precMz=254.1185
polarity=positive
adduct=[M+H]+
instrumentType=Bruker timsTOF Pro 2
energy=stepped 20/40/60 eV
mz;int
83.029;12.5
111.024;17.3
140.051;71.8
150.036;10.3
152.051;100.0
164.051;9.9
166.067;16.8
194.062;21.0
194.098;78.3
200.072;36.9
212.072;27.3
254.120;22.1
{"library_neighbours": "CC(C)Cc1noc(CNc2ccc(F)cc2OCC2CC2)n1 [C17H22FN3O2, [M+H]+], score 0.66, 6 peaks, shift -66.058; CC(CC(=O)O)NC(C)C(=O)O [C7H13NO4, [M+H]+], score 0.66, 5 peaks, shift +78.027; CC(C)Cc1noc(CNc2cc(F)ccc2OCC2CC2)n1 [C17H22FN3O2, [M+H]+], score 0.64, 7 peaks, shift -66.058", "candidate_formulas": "C10H21Cl2N3 (-0.1 ppm), C13H16FNO3 (-0.8 ppm), C6H13F2N7O2 (+5.3 ppm), C9H12FN7O (+9.8 ppm); 16 CHNOPSFCl formulas within 10 ppm", "formula": "C13H16FNO3", "groups": "amide, methoxy, benzene ring, aryl fluoride", "smiles": "COCC(=O)Nc1ccc(F)cc1OCC1CC1"}
